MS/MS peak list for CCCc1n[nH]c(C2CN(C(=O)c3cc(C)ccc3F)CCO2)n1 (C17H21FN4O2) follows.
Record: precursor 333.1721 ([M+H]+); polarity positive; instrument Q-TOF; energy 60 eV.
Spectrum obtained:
mz,intensity,formula
83.029,276,
89.039,38,C7H5+
109.045,999,C7H6F+
136.057,24,C8H7FN+
137.040,817,C8H6FO+
CCS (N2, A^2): 176.7
